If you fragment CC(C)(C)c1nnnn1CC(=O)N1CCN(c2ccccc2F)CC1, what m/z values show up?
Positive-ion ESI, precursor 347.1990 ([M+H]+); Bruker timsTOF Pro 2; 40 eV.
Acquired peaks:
122.0405	630	C7H5FN+
124.0564	554	C7H7FN+
136.0563	204	C8H7FN+
138.0720	745	C8H9FN+
150.0720	702	C9H9FN+
151.0680	709	C8H8FN2+
162.0722	709	C10H9FN+
163.0710	249
164.0876	135	C10H11FN+
165.0833	490	C9H10FN2+
177.0830	621	C10H10FN2+
178.0905	923	C10H11FN2+
179.0983	999	C10H12FN2+
191.0990	141	C11H12FN2+
205.1101	727	C10H13N4O+
207.0937	629	C11H12FN2O+
